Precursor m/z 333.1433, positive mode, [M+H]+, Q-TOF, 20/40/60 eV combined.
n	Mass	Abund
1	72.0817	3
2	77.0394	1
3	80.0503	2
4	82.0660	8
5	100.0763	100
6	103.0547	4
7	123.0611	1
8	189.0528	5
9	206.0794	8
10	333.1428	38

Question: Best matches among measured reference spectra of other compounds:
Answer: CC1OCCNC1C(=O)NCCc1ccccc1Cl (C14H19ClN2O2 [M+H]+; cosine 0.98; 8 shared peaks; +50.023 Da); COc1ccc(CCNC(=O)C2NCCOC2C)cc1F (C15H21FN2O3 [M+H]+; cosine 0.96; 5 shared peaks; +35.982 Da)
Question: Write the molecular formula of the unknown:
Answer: C15H19F3N2O3
Question: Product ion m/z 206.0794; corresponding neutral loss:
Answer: C6H9NO2
Question: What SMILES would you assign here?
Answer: CC1OCCNC1C(=O)NCCc1ccccc1OC(F)(F)F
